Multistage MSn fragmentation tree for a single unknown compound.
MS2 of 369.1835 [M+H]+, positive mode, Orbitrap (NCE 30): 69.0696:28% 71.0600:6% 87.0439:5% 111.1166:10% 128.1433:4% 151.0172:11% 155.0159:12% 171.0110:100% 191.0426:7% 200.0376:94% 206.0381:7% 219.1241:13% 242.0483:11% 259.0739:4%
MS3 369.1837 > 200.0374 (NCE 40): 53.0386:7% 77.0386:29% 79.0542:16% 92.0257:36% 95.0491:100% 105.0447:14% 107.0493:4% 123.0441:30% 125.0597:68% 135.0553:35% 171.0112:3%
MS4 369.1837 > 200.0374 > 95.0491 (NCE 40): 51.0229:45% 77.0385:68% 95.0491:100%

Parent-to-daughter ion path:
C18H29N2O4S+ -(C10H19NO)-> C8H10NO3S+ -(C2H3NO2S)-> C6H7O+
formula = C18H28N2O4S
smiles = COc1ccc(S(=O)(=O)NCCC(=O)NC2CCCCCCC2)cc1
